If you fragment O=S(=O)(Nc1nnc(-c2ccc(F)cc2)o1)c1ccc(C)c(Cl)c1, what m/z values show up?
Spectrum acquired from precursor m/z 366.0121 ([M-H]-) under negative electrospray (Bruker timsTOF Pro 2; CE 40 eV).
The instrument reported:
{228.9846:999  188.9788:692  125.0162:301  177.0335:64  165.0219:47  129.0456:20}
